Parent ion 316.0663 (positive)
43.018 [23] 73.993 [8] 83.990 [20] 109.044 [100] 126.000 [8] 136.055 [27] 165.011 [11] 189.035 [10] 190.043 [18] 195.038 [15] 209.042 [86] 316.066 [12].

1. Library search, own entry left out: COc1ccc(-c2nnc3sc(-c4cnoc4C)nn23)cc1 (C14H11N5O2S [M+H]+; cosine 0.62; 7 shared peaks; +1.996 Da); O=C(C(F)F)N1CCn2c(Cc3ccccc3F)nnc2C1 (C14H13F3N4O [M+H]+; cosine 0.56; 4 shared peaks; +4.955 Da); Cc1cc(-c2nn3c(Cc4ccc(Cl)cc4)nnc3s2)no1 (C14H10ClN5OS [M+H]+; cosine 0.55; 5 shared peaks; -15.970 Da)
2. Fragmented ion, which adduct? [M+H]+
3. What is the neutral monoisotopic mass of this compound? 315.0590
4. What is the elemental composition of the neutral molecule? C14H10FN5OS
5. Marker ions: 109.044 = fluorobenzyl
6. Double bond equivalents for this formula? 12
7. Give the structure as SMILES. Cc1oncc1-c1nn2c(Cc3ccccc3F)nnc2s1
8. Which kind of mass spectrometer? Orbitrap ID-X
9. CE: NCE 45
